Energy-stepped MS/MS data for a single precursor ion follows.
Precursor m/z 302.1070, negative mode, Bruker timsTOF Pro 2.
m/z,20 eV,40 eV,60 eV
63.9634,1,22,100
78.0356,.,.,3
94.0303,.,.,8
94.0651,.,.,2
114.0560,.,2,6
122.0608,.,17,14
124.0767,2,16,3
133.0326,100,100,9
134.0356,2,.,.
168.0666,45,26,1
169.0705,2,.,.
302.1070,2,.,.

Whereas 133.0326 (C5H9O2S-) is the most intense fragment under gentle conditions, 63.9634 (O2S-) prevails under harsh ones.
Identify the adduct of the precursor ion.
[M-H]-
So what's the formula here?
C13H21NO5S
Structure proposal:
O=C(O)C1CCCN1C(=O)CCS(=O)(=O)C1CCCC1
